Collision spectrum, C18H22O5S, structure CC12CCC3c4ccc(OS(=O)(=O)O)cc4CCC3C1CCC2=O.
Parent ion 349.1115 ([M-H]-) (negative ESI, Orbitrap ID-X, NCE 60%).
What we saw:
79.9567;19% | 80.9645;3% HO3S- | 145.0650;7% | 269.1536;100% C18H21O2-
